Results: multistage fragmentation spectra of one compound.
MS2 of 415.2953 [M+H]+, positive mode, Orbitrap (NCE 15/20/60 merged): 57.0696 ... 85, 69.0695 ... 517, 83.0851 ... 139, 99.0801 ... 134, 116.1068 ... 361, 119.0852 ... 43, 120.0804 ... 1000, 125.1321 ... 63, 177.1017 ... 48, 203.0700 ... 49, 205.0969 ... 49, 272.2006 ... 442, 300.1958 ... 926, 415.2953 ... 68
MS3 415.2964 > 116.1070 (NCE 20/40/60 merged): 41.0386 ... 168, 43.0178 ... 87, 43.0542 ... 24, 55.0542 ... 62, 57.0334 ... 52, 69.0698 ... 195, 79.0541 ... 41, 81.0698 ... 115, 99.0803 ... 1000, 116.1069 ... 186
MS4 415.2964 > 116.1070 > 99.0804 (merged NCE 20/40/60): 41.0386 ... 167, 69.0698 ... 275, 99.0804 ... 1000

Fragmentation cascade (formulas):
C25H39N2O3+ -(C19H25NO2)-> C6H14NO+ -(H3N)-> C6H11O+
{"formula": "C25H38N2O3", "smiles": "CC(C)C1CCC(C(=O)NC(Cc2ccccc2)C(=O)NCC2CCOCC2)CC1"}
